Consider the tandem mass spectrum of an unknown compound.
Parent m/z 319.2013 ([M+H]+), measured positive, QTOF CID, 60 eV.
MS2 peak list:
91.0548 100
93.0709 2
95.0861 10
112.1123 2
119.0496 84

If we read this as [M+H]+, the neutral should be 319.2013 - 1.0073 = 318.1940 Da.
Mass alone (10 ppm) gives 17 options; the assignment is C18H26N2O3, error -1.0 ppm, RDBE 7.
Here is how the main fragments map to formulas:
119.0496 C8H7O+, loss of C10H20N2O2
95.0861 C7H11+, loss of C11H16N2O3
91.0548 C7H7+, loss of C11H20N2O3
Our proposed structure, Cc1cccc(C(=O)NC(C)C(=O)NCC2CCCCC2O)c1, matches the formula C18H26N2O3.
